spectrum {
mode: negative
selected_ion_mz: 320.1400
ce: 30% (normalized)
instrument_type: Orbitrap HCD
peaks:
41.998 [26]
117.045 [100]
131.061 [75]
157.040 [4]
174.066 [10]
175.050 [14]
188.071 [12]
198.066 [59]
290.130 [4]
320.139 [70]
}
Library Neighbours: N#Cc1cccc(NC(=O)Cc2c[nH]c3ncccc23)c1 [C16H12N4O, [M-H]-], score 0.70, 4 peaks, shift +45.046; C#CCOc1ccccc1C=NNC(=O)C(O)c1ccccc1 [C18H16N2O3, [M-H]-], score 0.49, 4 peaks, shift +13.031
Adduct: [M-H]-
Formula: C19H19N3O2
Groups: amide; benzene ring; imidazole
Smiles: O=C(Cn1cnc2ccccc21)NCC1Cc2ccccc2CO1
